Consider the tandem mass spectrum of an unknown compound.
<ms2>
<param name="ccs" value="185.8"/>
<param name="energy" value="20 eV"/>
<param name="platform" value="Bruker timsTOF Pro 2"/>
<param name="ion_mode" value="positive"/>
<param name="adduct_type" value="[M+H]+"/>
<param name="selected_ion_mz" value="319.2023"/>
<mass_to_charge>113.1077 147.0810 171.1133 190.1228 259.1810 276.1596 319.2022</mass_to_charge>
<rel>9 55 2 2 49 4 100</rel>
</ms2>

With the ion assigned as [M+H]+, the free molecule has mass 319.2023 - 1.0073 = 318.1950.
Even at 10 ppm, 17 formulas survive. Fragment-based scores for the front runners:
C15H27FN2O4 -1.5 ppm, 52%
C18H26N2O3 +2.1 ppm, 100%
C12H27N6O2P +5.4 ppm, 52%
C11H23FN8O2 +7.0 ppm, 54%
Of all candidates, C18H26N2O3 explains the product ions best (+2.1 ppm, RDBE 7).
Product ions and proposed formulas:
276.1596 C16H22NO3+, loss of C2H5N
259.1810 C16H23N2O+, loss of acetic acid (C2H4O2)
147.0810 C10H11O+, loss of C8H16N2O2
113.1077 C6H13N2+, loss of C12H14O3
Rough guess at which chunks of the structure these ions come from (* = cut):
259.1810 *C(C)N1CCN(C(=O)c2cccc(C(C)C)c2)CC1
147.0810 *C(=O)c1cccc(C(C)C)c1
113.1077 *C(C)N1CCN(*)CC1
Spectrum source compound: C(=O)(c1cccc(C(C)C)c1)N1CCN(C(C)CC(=O)O)CC1, C18H26N2O3.
Stereochemical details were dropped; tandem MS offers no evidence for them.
